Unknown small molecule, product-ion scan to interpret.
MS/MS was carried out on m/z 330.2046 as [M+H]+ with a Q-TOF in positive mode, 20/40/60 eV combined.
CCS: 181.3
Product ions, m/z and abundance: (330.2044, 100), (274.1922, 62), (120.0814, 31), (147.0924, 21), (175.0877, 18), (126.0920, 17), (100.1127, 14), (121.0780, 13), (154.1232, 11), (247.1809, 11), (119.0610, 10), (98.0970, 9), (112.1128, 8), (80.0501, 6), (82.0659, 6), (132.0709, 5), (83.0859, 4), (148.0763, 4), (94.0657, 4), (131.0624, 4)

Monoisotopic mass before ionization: 329.1964. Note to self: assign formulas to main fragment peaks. 147.0924 C9H11N2+; 126.0920 C7H12NO+; 120.0814 C8H10N+. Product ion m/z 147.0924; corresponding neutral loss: C7H13N5O. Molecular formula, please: C16H23N7O. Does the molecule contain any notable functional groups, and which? amide; aniline nitrogen; piperidine. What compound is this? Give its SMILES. O=C(C1CCCN(c2ccc3nnnn3n2)C1)N1CCCCCC1.
